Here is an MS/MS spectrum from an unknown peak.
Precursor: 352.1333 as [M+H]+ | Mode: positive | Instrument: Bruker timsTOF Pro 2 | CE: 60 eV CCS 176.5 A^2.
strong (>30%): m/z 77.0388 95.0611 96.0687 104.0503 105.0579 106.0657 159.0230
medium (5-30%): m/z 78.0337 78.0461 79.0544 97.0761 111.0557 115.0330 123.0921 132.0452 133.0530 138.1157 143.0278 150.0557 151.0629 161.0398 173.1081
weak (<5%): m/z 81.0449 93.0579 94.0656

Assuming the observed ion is [M+H]+, M is 352.1333 - 1.0073 = 351.1260 Da.
Candidate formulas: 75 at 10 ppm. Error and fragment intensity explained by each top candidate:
C13H22FN3O5S -1.1 ppm, 95%
C11H16F3N7O3 -1.8 ppm, 95%
C16H21N3O4S +2.1 ppm, 96%
C10H22N7O3PS +5.1 ppm, 97%
Coverage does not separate C16H21N3O4S from C10H22N7O3PS; the formula is C16H21N3O4S (+2.1 ppm, RDBE 8).
Product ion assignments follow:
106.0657 C7H8N+, loss of C9H14N2O4S
105.0579 C7H7N+, loss of C9H15N2O4S
104.0503 C7H6N+, loss of C9H16N2O4S
96.0687 C5H8N2+, loss of C11H14NO4S
77.0388 C6H5+, loss of C10H17N3O4S; phenyl
Substructures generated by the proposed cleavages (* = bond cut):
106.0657 *Nc1ccc(C)c(*)c1
105.0579 *Nc1ccc(C)c(*)c1
104.0503 *Nc1ccc(C)c(*)c1
96.0687 *c1c(C)nn(*)c1C
Our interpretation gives 5-[3,5-dimethyl-1-(propan-2-yl)-1H-pyrazole-4-sulfonamido]-2-methylbenzoic acid (C16H21N3O4S): Cc1ccc(NS(=O)(=O)c2c(C)nn(C(C)C)c2C)cc1C(=O)O
